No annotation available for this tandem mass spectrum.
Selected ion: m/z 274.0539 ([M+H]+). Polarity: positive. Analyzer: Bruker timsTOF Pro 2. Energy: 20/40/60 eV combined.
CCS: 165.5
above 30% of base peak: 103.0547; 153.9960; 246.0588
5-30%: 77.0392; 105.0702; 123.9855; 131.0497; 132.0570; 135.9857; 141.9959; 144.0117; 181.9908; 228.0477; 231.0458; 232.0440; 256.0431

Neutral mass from [M+H]+: 274.0539 - 1.0073 = 273.0466 Da.
Mass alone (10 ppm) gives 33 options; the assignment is C14H11NO3S, error +2.4 ppm, RDBE 10.
Assign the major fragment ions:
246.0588 C13H12NO2S+, loss of carbon monoxide (CO)
181.9908 C7H4NO3S+, loss of C7H8
153.9960 C6H4NO2S+, loss of C8H8O
141.9959 C5H4NO2S+, loss of C9H8O
123.9855 C5H2NOS+, loss of C9H10O2
103.0547 C8H7+, loss of C6H5NO3S
77.0392 C6H5+, loss of C8H7NO3S; phenyl
Annotation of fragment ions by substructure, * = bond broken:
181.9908 *C(*)C(=O)Nc1cc(C(=O)O)cs1
153.9960 *C(=O)Nc1cc(C(*)=O)cs1
141.9959 *Nc1cc(C(=O)O)cs1
103.0547 *C1Cc2ccccc21
Name: 5-{bicyclo[4.2.0]octa-1,3,5-triene-7-amido}thiophene-3-carboxylic acid; Formula: C14H11NO3S; SMILES: O=C(O)c1csc(NC(=O)C2Cc3ccccc32)c1
